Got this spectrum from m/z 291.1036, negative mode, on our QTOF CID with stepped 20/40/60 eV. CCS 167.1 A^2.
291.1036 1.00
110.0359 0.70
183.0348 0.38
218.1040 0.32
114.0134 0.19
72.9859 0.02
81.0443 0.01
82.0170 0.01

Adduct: [M-H]-
Candidate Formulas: C12H16N6OS (+0.8 ppm), C6H19Cl2FN8 (+5.1 ppm), C14H22F2S2 (-7.6 ppm); 34 CHNOPSFCl formulas within 10 ppm
Formula: C12H16N6OS
Smiles: Cc1cnn(C2CN(CC(=O)Nc3nnc(C)s3)C2)c1
Name: N-(5-methyl-1,3,4-thiadiazol-2-yl)-2-[3-(4-methyl-1H-pyrazol-1-yl)azetidin-1-yl]acetamide
